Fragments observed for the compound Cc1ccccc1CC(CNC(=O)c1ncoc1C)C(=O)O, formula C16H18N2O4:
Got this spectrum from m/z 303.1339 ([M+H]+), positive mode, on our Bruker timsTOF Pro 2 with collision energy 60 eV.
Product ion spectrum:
# above 30% of base peak
91.0548 [C7H7+], 110.0245 [C5H4NO2+], 116.0624 [C9H8+]
# 5-30%
68.0133 [C3H2NO+], 105.0703 [C8H9+], 115.0548 [C9H7+], 128.0624 [C10H8+], 129.0707 [C10H9+], 131.0861 [C10H11+]
